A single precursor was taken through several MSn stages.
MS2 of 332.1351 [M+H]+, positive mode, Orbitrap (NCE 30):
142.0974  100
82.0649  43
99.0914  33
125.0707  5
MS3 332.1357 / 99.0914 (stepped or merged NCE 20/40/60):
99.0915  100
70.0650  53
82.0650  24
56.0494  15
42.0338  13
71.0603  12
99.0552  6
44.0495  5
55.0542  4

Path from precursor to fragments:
C15H18N5O4+, minus C10H7N3O4 gives C5H11N2+
formula	C15H17N5O4
smiles	c12ccc(-c3noc(CN4CCC(NC(N)=O)C4)n3)cc1OCO2
